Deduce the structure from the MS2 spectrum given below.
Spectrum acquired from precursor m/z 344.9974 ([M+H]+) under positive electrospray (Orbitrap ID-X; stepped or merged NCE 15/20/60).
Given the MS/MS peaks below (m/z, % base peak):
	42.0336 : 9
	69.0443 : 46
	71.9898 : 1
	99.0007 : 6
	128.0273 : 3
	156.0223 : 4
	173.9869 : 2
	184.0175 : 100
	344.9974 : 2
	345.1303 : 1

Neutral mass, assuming [M+H]+: 344.9974 - 1.0073 = 343.9901 Da.
65 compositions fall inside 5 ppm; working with C12H10Cl2N4O2S (-0.1 ppm; RDBE 9).
Consistent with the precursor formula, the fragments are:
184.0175 C6H6N3O2S+, loss of C6H5Cl2N
156.0223 C5H6N3OS+, loss of C7H5Cl2NO
128.0273 C4H6N3S+, loss of C8H5Cl2NO2
42.0336 C2H4N+, loss of C10H7Cl2N3O2S
Annotation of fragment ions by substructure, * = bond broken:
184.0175 *C(=O)CSc1nc(=O)c(C)n[nH]1
156.0223 *CSc1nc(=O)c(C)n[nH]1
The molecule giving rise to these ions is C(=O)(CSc1nc(=O)c(C)n[nH]1)Nc1c(Cl)cccc1Cl (C12H10Cl2N4O2S).
